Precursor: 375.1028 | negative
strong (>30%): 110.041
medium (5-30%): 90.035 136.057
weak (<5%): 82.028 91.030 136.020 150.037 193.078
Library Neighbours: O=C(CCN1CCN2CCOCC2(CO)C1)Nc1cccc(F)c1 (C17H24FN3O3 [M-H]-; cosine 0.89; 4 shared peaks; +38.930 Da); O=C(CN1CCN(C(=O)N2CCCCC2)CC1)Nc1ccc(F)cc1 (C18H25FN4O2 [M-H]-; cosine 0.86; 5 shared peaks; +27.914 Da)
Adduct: [M-H]-
Formula: C18H18ClFN4O2
Fragments: 150.037 C8H5FNO-, 136.057 C8H7FN-, 136.020 C7H3FNO-, 110.041 C6H5FN-, 90.035 C6H4N-, 82.028 C4H4NO-
Rdbe: 11
Groups: amide; tertiary amine; benzene ring; pyridine; piperazine; aryl fluoride; aryl chloride
Smiles: O=C(CN1CCN(C(=O)c2ccc(Cl)cn2)CC1)Nc1ccc(F)cc1
Instrument: Bruker timsTOF Pro 2
Collision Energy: 60 eV
Ccs: 202.7
